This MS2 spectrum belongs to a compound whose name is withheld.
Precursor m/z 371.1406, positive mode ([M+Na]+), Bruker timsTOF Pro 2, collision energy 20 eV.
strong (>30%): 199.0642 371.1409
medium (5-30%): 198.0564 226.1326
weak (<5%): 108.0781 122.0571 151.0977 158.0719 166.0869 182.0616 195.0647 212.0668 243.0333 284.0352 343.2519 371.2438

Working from [M+Na]+: M = 371.1406 - 22.9892 = 348.1514 Da.
Taking C18H24N2O3S from the 68 candidates at 10 ppm (+1.8 ppm error, RDBE 8).
With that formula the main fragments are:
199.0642 C7H14NNaO2S+, loss of C11H10NO
198.0564 C7H13NNaO2S+, loss of C11H11NO
182.0616 C7H13NNaOS+, loss of C11H11NO2
122.0571 C5H9NNaO+, loss of C13H15NO2S
Substructures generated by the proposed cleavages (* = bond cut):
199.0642 *S(=O)CC(=O)NC(CC)CC
198.0564 *S(=O)CC(=O)NC(CC)CC
Everything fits CCC(CC)NC(=O)CS(=O)Cc1coc(-c2ccc(C)cc2)n1, a C18H24N2O3S molecule.
